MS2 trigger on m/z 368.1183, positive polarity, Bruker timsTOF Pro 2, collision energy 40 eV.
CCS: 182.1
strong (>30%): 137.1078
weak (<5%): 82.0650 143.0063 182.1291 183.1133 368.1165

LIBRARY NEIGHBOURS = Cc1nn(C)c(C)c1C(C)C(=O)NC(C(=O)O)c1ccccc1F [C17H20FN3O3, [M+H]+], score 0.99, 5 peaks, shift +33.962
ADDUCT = [M+H]+
NEUTRAL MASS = 367.1099
FORMULA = C17H19ClFN3O3
FRAGMENTS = 182.1291 C9H16N3O+, 143.0063 C7H5ClF+, 137.1078 C8H13N2+
SMILES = Cc1nn(C)c(C)c1C(C)C(=O)NC(C(=O)O)c1ccc(Cl)c(F)c1
